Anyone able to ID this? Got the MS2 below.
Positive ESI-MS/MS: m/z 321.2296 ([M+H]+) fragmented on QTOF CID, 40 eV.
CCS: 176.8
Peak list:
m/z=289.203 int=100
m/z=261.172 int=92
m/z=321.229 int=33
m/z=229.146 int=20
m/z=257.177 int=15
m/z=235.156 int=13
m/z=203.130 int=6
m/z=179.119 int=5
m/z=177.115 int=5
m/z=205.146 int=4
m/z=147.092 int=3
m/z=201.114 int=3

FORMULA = C17H28N4O2
SMILES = COC1CCCN(c2ncnc(N3CCCC(OC)C3)c2C)C1
